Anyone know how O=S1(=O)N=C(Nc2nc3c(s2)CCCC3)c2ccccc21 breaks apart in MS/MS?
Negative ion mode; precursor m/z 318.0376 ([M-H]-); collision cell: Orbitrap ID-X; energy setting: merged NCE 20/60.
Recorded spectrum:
# abundant [> 30 %]
318.0375 [C14H12N3O2S2-]
# less abundant [5–30 %]
290.0055 [C12H8N3O2S2-] 227.0639 [C13H11N2S-] 206.0020 178.0436 [C8H8N3S-] 143.0607 81.9751 [C3NS-]
# low abundance [≤ 5 %]
226.0436 [C12H8N3S-] 192.0558 181.0067 [C7H5N2O2S-] 102.0343 [C7H4N-] 61.9700 [NOS-]
